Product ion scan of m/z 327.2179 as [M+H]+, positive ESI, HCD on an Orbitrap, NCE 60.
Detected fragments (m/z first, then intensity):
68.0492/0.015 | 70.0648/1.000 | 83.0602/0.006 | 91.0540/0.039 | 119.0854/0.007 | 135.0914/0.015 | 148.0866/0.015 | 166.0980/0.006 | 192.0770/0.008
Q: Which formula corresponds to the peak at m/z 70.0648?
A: C4H8N+
Q: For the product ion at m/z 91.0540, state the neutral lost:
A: C12H20N4O
Q: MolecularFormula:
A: C19H26N4O
Q: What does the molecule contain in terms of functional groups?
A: urea, benzene ring, pyrrolidine, pyrazole
Q: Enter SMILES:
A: c1ccccc1CC(CC)NC(=O)N1CCCC1c1cnn(C)c1
